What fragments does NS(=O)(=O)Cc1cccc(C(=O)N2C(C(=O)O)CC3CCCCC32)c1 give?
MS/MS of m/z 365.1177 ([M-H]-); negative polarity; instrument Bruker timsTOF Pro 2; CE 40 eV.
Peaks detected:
78.9724 , 27
79.9564 , 2
79.9802 , 6
105.0338 , 11
184.0353 , 3
226.1232 , 3
254.1171 , 7
256.1341 , 100
300.1239 , 45
321.1276 , 12
348.0907 , 6
Ion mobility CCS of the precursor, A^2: 191.8
